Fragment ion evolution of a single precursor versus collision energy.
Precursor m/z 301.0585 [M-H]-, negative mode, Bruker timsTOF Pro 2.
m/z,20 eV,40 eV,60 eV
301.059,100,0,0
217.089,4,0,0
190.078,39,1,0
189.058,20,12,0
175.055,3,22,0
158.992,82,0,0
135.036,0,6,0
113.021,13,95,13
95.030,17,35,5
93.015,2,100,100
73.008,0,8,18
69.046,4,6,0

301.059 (C11H11F2N4O2S-) is most intense at low collision energy but is overtaken by 93.015 (C6H2F-) at high collision energy.
fragments: 158.992 C6H4FO2S-; 113.021 C6H3F2-; 95.030 C6H4F-; 93.015 C6H2F-; 73.008 C6H-
formula: C11H12F2N4O2S
smiles: n1ncn(CC)c1CNS(=O)(=O)c1c(F)cccc1F
name: N-[(4-ethyl-4H-1,2,4-triazol-3-yl)methyl]-2,6-difluorobenzene-1-sulfonamide
